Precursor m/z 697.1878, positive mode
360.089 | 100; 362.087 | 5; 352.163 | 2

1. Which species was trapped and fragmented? [2M+Na]+
2. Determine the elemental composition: C16H17ClFN3O2
3. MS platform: Bruker timsTOF Pro 2
4. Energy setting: 20 eV
5. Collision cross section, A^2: 254.8
